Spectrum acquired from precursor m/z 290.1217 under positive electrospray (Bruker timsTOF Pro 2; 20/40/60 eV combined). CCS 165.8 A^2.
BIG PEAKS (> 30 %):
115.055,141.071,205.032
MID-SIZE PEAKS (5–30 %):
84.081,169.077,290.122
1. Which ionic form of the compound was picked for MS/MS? [M+H]+
2. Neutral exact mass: 289.1136
3. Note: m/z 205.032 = C11H9O2S+
4. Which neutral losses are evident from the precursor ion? C5H11N (piperidine) to 205.032
5. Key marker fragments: 84.081 = tetrahydropyridinium (piperidine type)
6. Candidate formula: C16H19NO2S
7. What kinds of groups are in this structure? sulfonamide; benzene ring; piperidine
8. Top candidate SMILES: c1c(S(=O)(=O)N2CCCCC2)ccc2cc(C)ccc12
